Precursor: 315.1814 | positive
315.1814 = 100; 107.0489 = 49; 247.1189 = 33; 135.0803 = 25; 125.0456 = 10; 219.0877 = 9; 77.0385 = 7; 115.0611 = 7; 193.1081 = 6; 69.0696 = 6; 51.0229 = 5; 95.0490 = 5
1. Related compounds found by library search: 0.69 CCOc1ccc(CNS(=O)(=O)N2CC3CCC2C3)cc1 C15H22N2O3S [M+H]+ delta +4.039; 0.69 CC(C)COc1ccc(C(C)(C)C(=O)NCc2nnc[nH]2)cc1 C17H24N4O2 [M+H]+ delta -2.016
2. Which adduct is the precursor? [M+H]+
3. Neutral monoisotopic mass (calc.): 314.1743
4. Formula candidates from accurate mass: C17H22N4O2 (-0.5 ppm), C8H24FN8O2P (-0.8 ppm), C17H30OS2 (+1.0 ppm), C10H22N10S (-2.7 ppm); 16 CHNOPSFCl formulas within 5 ppm
5. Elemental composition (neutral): C17H22N4O2
6. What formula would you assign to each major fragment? 247.1189 C12H15N4O2+; 135.0803 C9H11O+; 107.0489 C7H7O+
7. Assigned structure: CCOc1ccc(Cc2n[nH]c(NC3CCCC3)nc2=O)cc1
8. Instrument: Orbitrap ID-X, MSn scans merged into one pseudo-MS2
9. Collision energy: stepped or merged NCE 20/40/45/60
